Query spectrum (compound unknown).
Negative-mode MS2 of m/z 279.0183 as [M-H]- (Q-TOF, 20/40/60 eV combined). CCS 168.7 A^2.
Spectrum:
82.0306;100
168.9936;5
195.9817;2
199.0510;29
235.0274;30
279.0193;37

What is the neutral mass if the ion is [M-H]-? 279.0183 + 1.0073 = 280.0256 Da.
Taking C12H9ClN2O4 from the 61 candidates at 10 ppm (+1.8 ppm error, RDBE 9).
Main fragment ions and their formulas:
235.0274 C11H8ClN2O2-, loss of carbon dioxide (CO2)
199.0510 C11H7N2O2-, loss of CHClO2
82.0306 C4H4NO-, loss of C8H4ClNO3
These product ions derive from Cc1cc(C(=O)Nc2cc(Cl)cc(C(=O)O)c2)no1, molecular formula C12H9ClN2O4.
